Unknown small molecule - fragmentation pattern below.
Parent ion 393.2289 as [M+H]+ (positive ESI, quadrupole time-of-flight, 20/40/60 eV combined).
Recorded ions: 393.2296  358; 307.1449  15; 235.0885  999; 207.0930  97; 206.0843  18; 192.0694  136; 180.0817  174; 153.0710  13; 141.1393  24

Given [M+H]+, one obtains M = 393.2289 - 1.0073 = 392.2216 Da.
The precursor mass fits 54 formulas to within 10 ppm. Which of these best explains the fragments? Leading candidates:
C14H30FN8O2P +0.7 ppm, 77%
C10H27F3N10O3 -0.9 ppm, 70%
C23H28N4O2 +1.0 ppm, 100%
C18H29ClN8 +3.2 ppm, 71%
We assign C23H28N4O2, which fits the MS/MS peaks best (+1.0 ppm; RDBE = 12).
Key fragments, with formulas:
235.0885 C15H11N2O+, loss of C8H18N2O
207.0930 C14H11N2+, loss of C9H18N2O2
192.0694 C13H8N2+, loss of C10H21N2O2
Rough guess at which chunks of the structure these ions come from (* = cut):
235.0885 *C(=O)c1ccc2c(c1)ncn2-c1cccc(C)c1
207.0930 *c1ccc2c(c1)ncn2-c1cccc(C)c1
192.0694 *c1cccc(-n2cnc3cc(*)ccc32)c1
What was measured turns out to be CCC(CO)N1CCN(C(=O)c2ccc3c(c2)ncn3-c2cccc(C)c2)CC1, i.e. C23H28N4O2.
Heads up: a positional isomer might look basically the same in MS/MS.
